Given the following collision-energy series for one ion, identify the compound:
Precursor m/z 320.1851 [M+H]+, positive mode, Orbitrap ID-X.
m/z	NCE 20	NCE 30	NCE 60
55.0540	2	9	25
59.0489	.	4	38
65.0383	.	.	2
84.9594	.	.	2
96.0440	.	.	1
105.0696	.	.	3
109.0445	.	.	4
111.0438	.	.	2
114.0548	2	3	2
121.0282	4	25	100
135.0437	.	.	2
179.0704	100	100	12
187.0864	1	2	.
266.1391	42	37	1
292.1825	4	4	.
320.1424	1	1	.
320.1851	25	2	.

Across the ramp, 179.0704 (C10H11O3+) is the base peak at the low end and 121.0282 (C7H5O2+) at the high end.
Elemental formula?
C18H25NO4
Structure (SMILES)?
COCCOc1ccc(C(=O)N2CCC(OCC3CC3)C2)cc1
